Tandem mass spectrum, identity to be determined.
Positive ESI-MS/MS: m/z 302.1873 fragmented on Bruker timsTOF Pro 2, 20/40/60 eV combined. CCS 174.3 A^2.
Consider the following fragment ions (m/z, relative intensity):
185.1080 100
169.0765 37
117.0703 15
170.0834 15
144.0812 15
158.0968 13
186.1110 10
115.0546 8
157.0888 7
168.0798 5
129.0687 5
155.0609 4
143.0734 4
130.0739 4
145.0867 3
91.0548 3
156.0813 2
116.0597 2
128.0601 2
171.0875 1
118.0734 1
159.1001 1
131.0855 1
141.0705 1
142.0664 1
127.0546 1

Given [M+H]+, one obtains M = 302.1873 - 1.0073 = 301.1800 Da.
Note: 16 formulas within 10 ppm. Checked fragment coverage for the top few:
C8H25FN7O2P +2.9 ppm, 73%
C17H23N3O2 +3.3 ppm, 81%
C10H20FN9O +8.4 ppm, 70%
C12H21F2N7 -8.7 ppm, 12%
Scoring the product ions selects C17H23N3O2 (mass error +3.3 ppm, RDBE 8).
Breaking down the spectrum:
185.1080 C12H13N2+, loss of C5H11NO2
169.0765 C11H9N2+, loss of C6H15NO2
158.0968 C11H12N+, loss of C6H12N2O2
144.0812 C10H10N+, loss of C7H14N2O2
117.0703 C9H9+, loss of C8H15N3O2
Result: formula C17H23N3O2, SMILES Cc1ccc(CNCC2(O)CCOC2)c(-c2cnn(C)c2)c1
